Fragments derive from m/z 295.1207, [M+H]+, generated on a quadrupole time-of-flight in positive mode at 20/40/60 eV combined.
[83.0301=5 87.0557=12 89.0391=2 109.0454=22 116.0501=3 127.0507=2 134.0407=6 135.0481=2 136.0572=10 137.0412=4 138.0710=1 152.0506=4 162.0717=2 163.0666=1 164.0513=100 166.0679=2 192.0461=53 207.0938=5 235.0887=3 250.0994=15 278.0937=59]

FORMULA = C13H15FN4O3
FRAGMENTS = 278.0937 C13H13FN3O3+; 250.0994 C12H13FN3O2+; 192.0461 C10H7FNO2+; 164.0513 C9H7FNO+; 109.0454 C7H6F+
SMILES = Cc1c(F)cc(C(N)=O)cc1NCC(=O)N1CCNC1=O
